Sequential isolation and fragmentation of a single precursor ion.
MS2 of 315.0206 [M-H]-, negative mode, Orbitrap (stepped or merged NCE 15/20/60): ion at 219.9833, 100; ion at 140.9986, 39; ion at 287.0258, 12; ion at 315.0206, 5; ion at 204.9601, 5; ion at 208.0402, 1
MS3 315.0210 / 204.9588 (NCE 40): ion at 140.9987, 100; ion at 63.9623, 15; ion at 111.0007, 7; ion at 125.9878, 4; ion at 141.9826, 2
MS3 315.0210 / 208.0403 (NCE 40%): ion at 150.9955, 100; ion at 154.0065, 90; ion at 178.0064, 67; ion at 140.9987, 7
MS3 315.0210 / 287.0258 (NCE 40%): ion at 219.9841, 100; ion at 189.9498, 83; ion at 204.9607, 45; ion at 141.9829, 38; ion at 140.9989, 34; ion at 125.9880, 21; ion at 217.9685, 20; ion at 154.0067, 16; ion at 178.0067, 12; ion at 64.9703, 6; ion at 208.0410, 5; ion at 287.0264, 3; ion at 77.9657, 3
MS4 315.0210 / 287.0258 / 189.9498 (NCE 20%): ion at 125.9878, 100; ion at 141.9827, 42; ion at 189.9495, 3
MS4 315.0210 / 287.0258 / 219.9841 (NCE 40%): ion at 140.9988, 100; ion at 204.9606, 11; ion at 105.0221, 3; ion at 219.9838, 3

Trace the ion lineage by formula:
C12H12ClN2O4S-, minus CO gives C11H12ClN2O3S-, minus C5H9N2 gives C6H3ClO3S-
C12H12ClN2O4S-, minus CO gives C11H12ClN2O3S-, minus C4H5N gives C7H7ClNO3S-
Which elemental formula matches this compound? C12H13ClN2O4S. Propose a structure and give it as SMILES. c1(S(=O)(=O)NCCc2cnoc2)ccc(OC)c(Cl)c1.
